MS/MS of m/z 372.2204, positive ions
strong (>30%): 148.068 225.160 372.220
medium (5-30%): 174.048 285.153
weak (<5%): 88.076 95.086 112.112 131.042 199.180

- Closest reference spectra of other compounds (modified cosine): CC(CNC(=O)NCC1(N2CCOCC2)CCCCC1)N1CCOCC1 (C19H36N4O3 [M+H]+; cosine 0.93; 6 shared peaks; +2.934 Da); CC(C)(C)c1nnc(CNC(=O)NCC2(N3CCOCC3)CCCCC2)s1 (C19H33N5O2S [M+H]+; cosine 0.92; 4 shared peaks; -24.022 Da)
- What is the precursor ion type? [M+H]+
- Neutral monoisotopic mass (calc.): 371.2133
- Formulas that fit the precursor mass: C19H33NO4S (+0.3 ppm), C17H27F2N5O2 (-0.4 ppm), C20H34FNS2 (+3.9 ppm); 20 CHNOPSFCl formulas within 5 ppm
- Which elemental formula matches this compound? C17H27F2N5O2
- Ion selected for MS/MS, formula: C17H28F2N5O2+
- Tentative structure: O=C(NCc1nccn1C(F)F)NCC1(N2CCOCC2)CCCCC1
- Which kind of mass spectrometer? Orbitrap ID-X
- Which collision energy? NCE 20%
